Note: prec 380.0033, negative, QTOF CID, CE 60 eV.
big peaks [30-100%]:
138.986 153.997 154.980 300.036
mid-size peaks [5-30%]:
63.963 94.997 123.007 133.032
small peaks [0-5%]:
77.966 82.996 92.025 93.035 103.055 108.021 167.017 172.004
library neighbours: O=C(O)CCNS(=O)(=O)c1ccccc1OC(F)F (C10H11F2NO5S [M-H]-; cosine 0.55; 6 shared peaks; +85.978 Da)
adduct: [M-H]-
neutral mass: 381.0108
candidate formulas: C13H16ClNO6S2 (-0.5 ppm), C12H3ClF3N9O (+1.2 ppm), C14H15Cl2FNO4P (+1.6 ppm), C9H10Cl2FN9OS (+4.1 ppm), C15H12NO7PS (+8.8 ppm); 172 CHNOPSFCl formulas within 10 ppm
formula: C13H16ClNO6S2
fragments: 300.036 C12H14NO4S2-, 154.980 C6H3O3S-, 153.997 C6H4NO2S-, 138.986 C6H3O2S-, 133.032 C5H9O2S-
smiles: O=C(O)c1ccc(S(=O)(=O)NCC2CCCS(=O)(=O)C2)cc1Cl
name: 2-chloro-4-{[(1,1-dioxo-1lambda6-thian-3-yl)methyl]sulfamoyl}benzoic acid
